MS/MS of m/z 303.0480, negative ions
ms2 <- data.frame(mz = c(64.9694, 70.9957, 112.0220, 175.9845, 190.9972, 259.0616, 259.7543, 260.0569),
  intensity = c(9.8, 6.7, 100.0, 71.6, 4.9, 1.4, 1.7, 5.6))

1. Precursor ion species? [M-H]-
2. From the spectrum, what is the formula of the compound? C11H16N2O4S2
3. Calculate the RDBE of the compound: 5
4. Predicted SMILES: C1(C)CN(S(=O)(=O)c2sc(C)nc2C)CC1C(=O)O
5. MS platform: Bruker timsTOF Pro 2
6. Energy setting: 40 eV
7. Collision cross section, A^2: 171.8
